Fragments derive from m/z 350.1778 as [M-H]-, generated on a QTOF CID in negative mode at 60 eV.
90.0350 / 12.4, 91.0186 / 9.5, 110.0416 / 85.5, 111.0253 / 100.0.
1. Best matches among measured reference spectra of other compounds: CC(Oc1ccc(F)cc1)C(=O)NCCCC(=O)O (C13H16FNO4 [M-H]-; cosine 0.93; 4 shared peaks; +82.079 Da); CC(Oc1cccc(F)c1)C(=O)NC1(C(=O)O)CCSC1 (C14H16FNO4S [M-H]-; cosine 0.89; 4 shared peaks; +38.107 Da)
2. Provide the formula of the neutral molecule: C19H26FNO4
3. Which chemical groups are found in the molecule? amide; alcohol; benzene ring; aryl fluoride
4. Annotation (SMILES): c1ccc(OC(C)C(=O)NCC2CCC3(CCOCC3)C2O)cc1F
